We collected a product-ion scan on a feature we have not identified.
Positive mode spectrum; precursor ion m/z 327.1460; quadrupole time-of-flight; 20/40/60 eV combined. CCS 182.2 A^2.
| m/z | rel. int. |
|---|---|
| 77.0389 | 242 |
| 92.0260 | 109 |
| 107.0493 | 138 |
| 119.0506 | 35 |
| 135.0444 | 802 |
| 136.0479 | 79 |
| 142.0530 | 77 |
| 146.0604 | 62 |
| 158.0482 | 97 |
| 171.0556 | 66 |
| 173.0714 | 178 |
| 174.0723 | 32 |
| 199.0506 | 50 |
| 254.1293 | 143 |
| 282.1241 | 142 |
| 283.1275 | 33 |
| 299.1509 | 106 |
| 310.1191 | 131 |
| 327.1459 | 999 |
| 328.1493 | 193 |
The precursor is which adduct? [M+H]+. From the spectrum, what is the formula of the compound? C17H18N4O3. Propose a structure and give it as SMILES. C1(C(N)=O)CCN(c2oc(-c3ccc(OC)cc3)nc2C#N)CC1. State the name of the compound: 1-[4-cyano-2-(4-methoxyphenyl)-1,3-oxazol-5-yl]piperidine-4-carboxamide.
